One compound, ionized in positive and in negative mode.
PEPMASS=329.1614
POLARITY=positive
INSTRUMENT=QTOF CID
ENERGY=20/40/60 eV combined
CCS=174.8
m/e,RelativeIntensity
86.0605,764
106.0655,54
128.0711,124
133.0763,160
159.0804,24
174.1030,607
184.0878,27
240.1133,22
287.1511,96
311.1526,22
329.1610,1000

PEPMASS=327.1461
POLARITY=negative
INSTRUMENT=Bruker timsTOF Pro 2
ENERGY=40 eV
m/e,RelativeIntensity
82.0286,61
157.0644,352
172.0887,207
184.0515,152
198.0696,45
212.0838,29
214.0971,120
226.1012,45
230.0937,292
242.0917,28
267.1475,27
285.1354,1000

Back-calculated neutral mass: 328.1541 from 329.1614 as [M+H]+, 328.1534 from 327.1461 as [M-H]-.
Question: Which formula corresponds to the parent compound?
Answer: C17H20N4O3
Question: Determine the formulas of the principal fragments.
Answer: from the [M-H]- precursor, 285.1354 C15H17N4O2-, 230.0937 C12H12N3O2-, 214.0971 C12H12N3O-, 184.0515 C10H6N3O-, 172.0887 C10H10N3-
Question: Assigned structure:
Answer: CC(=O)N1CCOC(C(=O)Nc2cn(C)nc2-c2ccccc2)C1
